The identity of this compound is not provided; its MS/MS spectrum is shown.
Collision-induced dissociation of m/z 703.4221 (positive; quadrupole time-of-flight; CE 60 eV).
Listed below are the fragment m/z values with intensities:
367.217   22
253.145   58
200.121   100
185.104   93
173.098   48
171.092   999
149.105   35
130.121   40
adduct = [2M+H]+
formula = C20H25N5O
smiles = Cc1nn(-c2ccccc2)cc1CNCC1CCOC1c1cnn(C)c1
